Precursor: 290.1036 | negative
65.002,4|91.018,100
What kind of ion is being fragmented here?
[M-H]-
Formula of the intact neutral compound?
C15H17NO5
Calculated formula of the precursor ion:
C15H16NO5-
Structure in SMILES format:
O=C(c1cccc2c1OCO2)N1CCCCC1CC(=O)O
Instrument:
Bruker timsTOF Pro 2
CE:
60 eV
CCS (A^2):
177.6
